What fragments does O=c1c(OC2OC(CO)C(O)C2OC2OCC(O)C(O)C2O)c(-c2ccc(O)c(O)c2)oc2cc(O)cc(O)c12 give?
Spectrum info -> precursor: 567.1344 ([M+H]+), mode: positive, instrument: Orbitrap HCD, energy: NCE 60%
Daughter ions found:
57.0333 | 0.245 C3H5O+
69.0332 | 0.170 C4H5O+
73.0281 | 0.297 C3H5O2+
85.0281 | 0.189 C4H5O2+
97.0281 | 0.205 C5H5O2+
229.0500 | 0.100
257.0450 | 0.111 C14H9O5+
303.0505 | 1.000 C15H11O7+
